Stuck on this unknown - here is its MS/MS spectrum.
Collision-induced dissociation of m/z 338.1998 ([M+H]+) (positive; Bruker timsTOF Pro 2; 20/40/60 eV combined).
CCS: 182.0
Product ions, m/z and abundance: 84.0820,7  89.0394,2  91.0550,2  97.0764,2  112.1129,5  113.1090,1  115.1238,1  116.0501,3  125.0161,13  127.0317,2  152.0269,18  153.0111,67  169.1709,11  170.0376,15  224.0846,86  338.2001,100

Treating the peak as [M+H]+ leaves a neutral of 338.1998 - 1.0073 = 337.1925 Da.
Of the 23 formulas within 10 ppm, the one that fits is C18H28ClN3O (+1.3 ppm, RDBE 6).
Top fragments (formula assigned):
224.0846 C12H15ClNO+, loss of C6H14N2
170.0376 C8H9ClNO+, loss of C10H20N2
169.1709 C10H21N2+, loss of C8H8ClNO
153.0111 C8H6ClO+, loss of C10H23N3
152.0269 C8H7ClN+, loss of C10H22N2O
125.0161 C7H6Cl+, loss of C11H23N3O; chlorobenzyl
84.0820 C5H10N+, loss of C13H19ClN2O
Structural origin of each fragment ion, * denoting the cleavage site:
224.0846 *CC(C)(C)NC(=O)c1ccc(C)cc1Cl
170.0376 *NC(=O)c1ccc(C)cc1Cl
169.1709 *C(C)(C)CN1CCN(CC)CC1
153.0111 *C(=O)c1ccc(C)cc1Cl
Identified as 2-chloro-N-[1-(4-ethylpiperazin-1-yl)-2-methylpropan-2-yl]-4-methylbenzamide (C18H28ClN3O); SMILES: CCN1CCN(CC(C)(C)NC(=O)c2ccc(C)cc2Cl)CC1
